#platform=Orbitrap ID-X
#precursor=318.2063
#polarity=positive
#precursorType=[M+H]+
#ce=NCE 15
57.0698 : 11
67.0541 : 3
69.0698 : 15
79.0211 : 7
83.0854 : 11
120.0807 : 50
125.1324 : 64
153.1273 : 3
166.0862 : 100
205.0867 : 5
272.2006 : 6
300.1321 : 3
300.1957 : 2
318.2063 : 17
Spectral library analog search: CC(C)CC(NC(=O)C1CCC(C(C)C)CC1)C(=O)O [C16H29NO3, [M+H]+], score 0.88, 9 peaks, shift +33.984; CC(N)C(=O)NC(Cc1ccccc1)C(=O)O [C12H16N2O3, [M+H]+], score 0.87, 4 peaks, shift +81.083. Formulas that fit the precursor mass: C19H27NO3 (-0.2 ppm), C14H28ClN5O (+2.5 ppm), C16H28FNO4 (-3.8 ppm); 9 CHNOPSFCl formulas within 5 ppm. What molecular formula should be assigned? C19H27NO3. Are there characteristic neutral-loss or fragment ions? 120.0807 = phenylalanine immonium; 57.0698 = butyl cation. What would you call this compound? nateglinide. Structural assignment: CC(C)C1CCC(C(=O)NC(Cc2ccccc2)C(=O)O)CC1.
